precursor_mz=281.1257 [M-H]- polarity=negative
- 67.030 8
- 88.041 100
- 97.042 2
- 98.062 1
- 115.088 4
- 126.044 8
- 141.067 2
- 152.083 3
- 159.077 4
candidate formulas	C12H18N4O4 (+0.6 ppm), C9H19FN4O5 (-3.4 ppm), C13H19FN4S (+5.4 ppm), C11H21F2N2O2P (+7.5 ppm), C10H17F3N4O2 (+9.3 ppm); 19 CHNOPSFCl formulas within 10 ppm
formula	C12H18N4O4
fragments	159.077 C6H11N2O3-; 126.044 C5H6N2O2-; 115.088 C5H11N2O-; 88.041 C3H6NO2-; 67.030 C3H3N2-
smiles	c1ccnn1C(C)C(=O)N(C)CC(=O)NC(C)C(=O)O
instrument	Bruker timsTOF Pro 2
collision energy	40 eV
ccs	168.2
